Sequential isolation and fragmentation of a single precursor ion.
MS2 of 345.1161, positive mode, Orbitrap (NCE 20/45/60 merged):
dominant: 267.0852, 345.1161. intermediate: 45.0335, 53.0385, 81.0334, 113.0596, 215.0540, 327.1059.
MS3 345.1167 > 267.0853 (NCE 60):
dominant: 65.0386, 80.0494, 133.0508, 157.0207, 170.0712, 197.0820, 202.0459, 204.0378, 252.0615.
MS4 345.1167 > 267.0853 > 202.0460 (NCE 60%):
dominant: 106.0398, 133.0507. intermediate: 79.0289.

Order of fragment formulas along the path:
C14H16F3N4O3+ -(C2H6O3)-> C12H10F3N4+
Question: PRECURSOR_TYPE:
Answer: [M+H]+
Question: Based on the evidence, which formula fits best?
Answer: C14H15F3N4O3
Question: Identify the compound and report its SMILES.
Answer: COCC1(C(=O)O)CCN(c2nccn3nc(C(F)(F)F)cc23)C1
